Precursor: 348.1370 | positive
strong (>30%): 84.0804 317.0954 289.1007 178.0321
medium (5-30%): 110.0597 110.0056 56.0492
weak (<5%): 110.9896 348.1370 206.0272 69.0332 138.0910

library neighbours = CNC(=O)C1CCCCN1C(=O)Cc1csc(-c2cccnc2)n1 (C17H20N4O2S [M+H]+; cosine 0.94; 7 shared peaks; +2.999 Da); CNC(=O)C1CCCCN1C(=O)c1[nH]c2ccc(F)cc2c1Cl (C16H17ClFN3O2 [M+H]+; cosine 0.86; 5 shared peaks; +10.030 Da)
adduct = [M+H]+
candidate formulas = C11H22N7O2PS (+1.1 ppm), C17H21N3O3S (-1.8 ppm), C9H23ClFN7O2S (-2.7 ppm), C17H24ClF2NS (+3.2 ppm), C13H24ClF2NO5 (-4.0 ppm); 37 CHNOPSFCl formulas within 5 ppm
formula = C17H21N3O3S
fragments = 317.0954 C16H17N2O3S+; 289.1007 C15H17N2O2S+; 178.0321 C9H8NOS+; 110.0597 C6H8NO+; 84.0804 C5H10N+
groups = amide, piperidine, thiophene
smiles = CNC(=O)C1CCCCN1C(=O)Cc1nc(-c2ccsc2)oc1C
instrument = Orbitrap ID-X
collision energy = stepped or merged NCE 15/20/60
